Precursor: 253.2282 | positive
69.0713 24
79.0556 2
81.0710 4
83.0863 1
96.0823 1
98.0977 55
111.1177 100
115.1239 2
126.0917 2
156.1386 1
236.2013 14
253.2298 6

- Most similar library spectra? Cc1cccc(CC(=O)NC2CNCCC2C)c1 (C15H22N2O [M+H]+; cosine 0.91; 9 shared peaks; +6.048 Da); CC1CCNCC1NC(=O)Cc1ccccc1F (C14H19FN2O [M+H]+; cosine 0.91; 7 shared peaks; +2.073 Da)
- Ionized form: [M+H]+
- Candidate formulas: C15H28N2O (+3.0 ppm), C8H25FN8 (+9.1 ppm)
- Proposed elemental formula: C15H28N2O
- Which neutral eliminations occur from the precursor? H3N (ammonia) to 236.2013
- Candidate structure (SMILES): CC1CCC(C)(C(=O)NCC2CCCCN2)CC1
- Which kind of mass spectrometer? Bruker timsTOF Pro 2
- Collision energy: 40 eV
- CCS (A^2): 165.9
